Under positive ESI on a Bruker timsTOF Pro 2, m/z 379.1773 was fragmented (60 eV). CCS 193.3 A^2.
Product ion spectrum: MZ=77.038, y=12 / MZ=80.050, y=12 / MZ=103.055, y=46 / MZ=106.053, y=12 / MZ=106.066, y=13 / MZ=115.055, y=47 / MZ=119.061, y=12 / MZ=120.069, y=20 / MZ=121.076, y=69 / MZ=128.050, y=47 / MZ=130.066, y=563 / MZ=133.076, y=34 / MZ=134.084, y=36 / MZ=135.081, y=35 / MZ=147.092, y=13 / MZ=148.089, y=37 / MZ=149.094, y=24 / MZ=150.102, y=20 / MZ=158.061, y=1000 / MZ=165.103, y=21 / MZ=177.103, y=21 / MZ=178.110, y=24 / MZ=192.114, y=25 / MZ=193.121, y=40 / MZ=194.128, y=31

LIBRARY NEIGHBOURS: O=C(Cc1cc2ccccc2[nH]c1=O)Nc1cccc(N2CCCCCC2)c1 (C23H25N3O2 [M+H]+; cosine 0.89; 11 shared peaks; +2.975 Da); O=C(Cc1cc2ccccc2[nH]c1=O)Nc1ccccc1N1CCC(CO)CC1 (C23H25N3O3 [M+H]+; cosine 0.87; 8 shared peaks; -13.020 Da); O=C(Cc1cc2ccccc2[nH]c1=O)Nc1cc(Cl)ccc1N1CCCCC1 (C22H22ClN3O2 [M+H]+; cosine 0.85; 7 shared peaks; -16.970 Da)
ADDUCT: [M+H]+
NEUTRAL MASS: 378.1692
FORMULA: C21H22N4O3
FRAGMENTS: 194.128 C10H16N3O+, 158.061 C10H8NO+, 148.089 C8H10N3+, 134.084 C8H10N2+, 133.076 C8H9N2+, 130.066 C9H8N+, 128.050 C9H6N+, 121.076 C7H9N2+
RDBE: 13
SMILES: N(Cc1ccnc(N2CCOCC2)c1)C(=O)Cc1cc2ccccc2[nH]c1=O
